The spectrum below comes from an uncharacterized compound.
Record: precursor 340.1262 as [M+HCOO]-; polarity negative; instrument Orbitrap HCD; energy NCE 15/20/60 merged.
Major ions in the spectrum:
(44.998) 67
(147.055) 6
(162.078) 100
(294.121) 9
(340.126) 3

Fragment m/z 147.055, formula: C6H5N5-
Write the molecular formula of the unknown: C12H17N5O4
Compute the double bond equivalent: 7
Which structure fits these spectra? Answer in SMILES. n1(C2OC(CO)C(O)C2O)cnc2c(N(C)C)ncnc21
Record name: N6,N6-Dimethyladenosine
